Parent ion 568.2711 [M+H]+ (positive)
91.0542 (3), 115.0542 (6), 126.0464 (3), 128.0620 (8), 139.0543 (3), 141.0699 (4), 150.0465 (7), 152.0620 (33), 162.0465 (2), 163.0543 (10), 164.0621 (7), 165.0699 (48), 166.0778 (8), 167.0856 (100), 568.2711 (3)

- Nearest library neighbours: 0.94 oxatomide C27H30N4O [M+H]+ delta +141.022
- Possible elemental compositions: C36H33N5O2 (+0.7 ppm), C36H41NOS2 (+1.5 ppm), C22H45ClF2N3O7P (-2.4 ppm), C28H38ClN9S (-3.7 ppm); 176 CHNOPSFCl formulas within 5 ppm
- Elemental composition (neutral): C36H33N5O2
- Tentative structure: OCC(Cc1ccccc1)Nc1nc(Oc2ccc3c(c2)CCC3)nc2c1ncn2Cc1ccc(-c2ccccc2)cc1
- So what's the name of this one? QS11
- Instrument: Orbitrap ID-X, MSn scans merged into one pseudo-MS2
- Which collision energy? merged NCE 20/40/45/60
